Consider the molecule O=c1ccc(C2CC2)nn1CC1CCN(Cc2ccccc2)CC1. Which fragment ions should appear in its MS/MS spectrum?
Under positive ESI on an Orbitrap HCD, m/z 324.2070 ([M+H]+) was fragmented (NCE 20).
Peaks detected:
188.1433: 26 C13H18N+ / 324.2067: 100 C20H26N3O+
